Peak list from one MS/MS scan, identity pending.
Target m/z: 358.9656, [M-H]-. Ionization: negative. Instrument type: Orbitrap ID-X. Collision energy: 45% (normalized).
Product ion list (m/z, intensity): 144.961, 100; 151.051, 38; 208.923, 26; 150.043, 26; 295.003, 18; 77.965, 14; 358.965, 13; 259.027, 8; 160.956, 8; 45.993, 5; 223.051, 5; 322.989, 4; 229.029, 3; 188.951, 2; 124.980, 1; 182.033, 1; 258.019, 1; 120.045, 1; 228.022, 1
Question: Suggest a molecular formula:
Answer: C13H10Cl2N2O4S
Question: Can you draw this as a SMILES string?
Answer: Cc1cc([N+](=O)[O-])ccc1NS(=O)(=O)c1cc(Cl)ccc1Cl
